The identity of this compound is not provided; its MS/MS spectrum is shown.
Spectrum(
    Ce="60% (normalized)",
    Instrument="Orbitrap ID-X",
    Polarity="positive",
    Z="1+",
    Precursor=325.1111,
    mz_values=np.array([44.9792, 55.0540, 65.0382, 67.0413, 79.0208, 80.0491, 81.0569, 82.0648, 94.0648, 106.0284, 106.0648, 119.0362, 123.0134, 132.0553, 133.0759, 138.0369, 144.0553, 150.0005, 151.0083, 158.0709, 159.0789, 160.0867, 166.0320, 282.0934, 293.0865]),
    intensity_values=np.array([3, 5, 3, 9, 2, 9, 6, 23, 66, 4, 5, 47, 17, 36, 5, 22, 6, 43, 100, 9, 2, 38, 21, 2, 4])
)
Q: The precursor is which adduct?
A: [M+H]+
Q: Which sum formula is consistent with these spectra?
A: C17H16N4OS
Q: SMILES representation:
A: CSc1ccccc1NC(=O)c1ccc2nc(C3CC3)cn2n1
